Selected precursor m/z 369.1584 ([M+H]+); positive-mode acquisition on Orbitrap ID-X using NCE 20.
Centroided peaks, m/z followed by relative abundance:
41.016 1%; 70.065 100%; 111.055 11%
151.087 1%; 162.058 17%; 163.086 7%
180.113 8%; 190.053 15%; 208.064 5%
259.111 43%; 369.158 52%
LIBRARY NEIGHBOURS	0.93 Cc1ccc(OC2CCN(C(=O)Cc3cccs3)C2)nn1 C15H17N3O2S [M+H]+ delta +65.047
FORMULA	C16H24N4O4S
FRAGMENTS	259.111 C11H19N2O3S+, 162.058 C6H12NO2S+, 70.065 C4H8N+
DIAGNOSTIC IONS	70.065 = pyrrolinium (proline/pyrrolidine immonium)
SMILES	Cc1ccc(OC2CCN(C(=O)C3CCN(S(C)(=O)=O)CC3)C2)nn1
